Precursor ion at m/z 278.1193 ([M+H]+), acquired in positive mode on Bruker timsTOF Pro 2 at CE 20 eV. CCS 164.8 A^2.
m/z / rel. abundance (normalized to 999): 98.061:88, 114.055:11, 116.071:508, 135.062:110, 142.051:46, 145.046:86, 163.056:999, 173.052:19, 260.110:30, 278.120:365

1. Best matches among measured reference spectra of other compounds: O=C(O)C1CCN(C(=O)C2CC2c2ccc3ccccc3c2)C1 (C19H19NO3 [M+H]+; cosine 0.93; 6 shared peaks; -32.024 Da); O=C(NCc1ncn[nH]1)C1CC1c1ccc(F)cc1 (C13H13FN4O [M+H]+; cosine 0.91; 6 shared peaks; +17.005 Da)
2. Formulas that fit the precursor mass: C7H18ClF2N5O2 (+1.1 ppm), C15H16FNO3 (+2.2 ppm), C15H19NO2S (-5.9 ppm), C18H15NO2 (+6.3 ppm); 22 CHNOPSFCl formulas within 10 ppm
3. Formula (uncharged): C15H16FNO3
4. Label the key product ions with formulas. 260.110 C15H15FNO2+, 163.056 C10H8FO+, 145.046 C10H6F+, 142.051 C6H8NO3+, 135.062 C9H8F+, 116.071 C5H10NO2+, 98.061 C5H8NO+
5. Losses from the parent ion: H2O (water) to 260.110
6. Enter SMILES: O=C(O)C1CCN(C(=O)C2CC2c2cccc(F)c2)C1
7. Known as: 1-[2-(3-fluorophenyl)cyclopropanecarbonyl]pyrrolidine-3-carboxylic acid
